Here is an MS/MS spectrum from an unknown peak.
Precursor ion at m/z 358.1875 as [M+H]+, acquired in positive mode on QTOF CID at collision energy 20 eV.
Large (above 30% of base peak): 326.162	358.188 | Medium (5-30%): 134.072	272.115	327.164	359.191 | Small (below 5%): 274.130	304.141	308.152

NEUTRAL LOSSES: CH4O (methanol) to 326.162
FORMULA: C18H23N5O3
SMILES: C1CC(Oc2cc(C(=O)NC3CCc4nc(COC)nn4C3)ccn2)C1
NAME: 2-cyclobutoxy-N-[2-(methoxymethyl)-5H,6H,7H,8H-[1,2,4]triazolo[1,5-a]pyridin-6-yl]pyridine-4-carboxamide
